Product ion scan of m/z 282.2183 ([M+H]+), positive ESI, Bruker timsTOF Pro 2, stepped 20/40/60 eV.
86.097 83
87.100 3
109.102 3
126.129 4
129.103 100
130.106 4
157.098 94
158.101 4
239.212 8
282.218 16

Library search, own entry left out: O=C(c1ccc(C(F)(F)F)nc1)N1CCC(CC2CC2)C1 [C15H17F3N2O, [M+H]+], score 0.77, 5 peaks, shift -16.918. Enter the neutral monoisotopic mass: 281.2103. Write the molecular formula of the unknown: C15H27N3O2. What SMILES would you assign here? CC(C)(C)C(NC(N)=O)C(=O)N1CC(C)(C)C1C1CC1. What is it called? [1-(2-cyclopropyl-3,3-dimethylazetidin-1-yl)-3,3-dimethyl-1-oxobutan-2-yl]urea.
